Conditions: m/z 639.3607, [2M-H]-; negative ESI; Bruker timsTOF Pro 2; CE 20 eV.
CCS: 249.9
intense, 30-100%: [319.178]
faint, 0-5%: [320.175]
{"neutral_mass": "320.1848", "formula": "C16H24N4O3"}
